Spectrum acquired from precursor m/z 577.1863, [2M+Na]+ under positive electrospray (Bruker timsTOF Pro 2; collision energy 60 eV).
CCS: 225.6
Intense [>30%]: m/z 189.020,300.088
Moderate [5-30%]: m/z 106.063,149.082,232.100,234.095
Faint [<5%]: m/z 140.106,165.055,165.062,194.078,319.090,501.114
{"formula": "C11H19NO5S", "fragments": "300.088 C11H19NNaO5S+, 232.100 C10H18NO3S+, 106.063 C5H9NNa+", "smiles": "CC(C)S(=O)(=O)CC(=O)NC1(C(=O)O)CCCC1"}
